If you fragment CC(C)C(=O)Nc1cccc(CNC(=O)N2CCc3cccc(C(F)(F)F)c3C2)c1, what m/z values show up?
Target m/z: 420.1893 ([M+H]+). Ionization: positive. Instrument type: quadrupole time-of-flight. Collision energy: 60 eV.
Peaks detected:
{m/z 91.055 intensidad 15, m/z 105.070 intensidad 21, m/z 106.066 intensidad 62, m/z 131.086 intensidad 14, m/z 133.096 intensidad 19, m/z 148.113 intensidad 12, m/z 162.072 intensidad 31, m/z 165.051 intensidad 64, m/z 173.057 intensidad 23, m/z 176.107 intensidad 22, m/z 182.078 intensidad 61, m/z 185.058 intensidad 13, m/z 190.047 intensidad 16, m/z 202.084 intensidad 100, m/z 210.053 intensidad 24}
